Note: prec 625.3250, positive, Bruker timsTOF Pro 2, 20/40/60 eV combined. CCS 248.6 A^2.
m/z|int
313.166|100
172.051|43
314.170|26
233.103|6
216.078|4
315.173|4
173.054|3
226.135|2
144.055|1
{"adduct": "[2M+H]+", "formula": "C17H20N4O2", "fragments": "313.166 C17H21N4O2+; 233.103 C11H13N4O2+; 216.078 C11H10N3O2+; 172.051 C9H6N3O+", "smiles": "O=C(c1cccc(-c2ncn[nH]2)c1)N1CCOC2(CCCC2)C1"}
